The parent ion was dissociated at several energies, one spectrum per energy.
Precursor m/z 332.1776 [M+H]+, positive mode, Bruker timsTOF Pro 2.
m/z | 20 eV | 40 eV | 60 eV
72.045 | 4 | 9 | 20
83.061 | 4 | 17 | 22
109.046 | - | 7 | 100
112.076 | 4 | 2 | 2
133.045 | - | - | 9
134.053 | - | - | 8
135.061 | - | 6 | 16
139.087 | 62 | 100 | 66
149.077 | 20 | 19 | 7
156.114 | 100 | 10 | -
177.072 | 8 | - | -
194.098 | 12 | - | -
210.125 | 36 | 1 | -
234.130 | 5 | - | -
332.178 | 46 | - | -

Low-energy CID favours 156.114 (C7H14N3O+), whereas high-energy CID favours 109.046 (C7H6F+).
Neutral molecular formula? C18H22FN3O2
Putative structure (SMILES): CCc1nc(C(C)(C)NC(=O)C2CCC2c2ccc(F)cc2)no1
